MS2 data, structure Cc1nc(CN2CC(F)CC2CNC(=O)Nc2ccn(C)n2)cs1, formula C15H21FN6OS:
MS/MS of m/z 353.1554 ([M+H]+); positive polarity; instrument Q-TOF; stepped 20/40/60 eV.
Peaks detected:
strong (>30%): 112.0220 124.0509 213.0860 230.1124 256.0919 353.1561
medium (5-30%): 70.9956 96.0561 98.0718
weak (<5%): 193.0796
